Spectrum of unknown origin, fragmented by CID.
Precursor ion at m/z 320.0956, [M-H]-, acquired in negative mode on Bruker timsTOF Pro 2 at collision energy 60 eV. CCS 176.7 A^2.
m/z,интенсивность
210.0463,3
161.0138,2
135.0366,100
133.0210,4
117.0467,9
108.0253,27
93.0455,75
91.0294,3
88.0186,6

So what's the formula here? C17H12FN5O
Can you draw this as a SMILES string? n1cc(C(=O)Nc2ccc(F)c(C#N)c2)c(C)n1-c1ccccn1
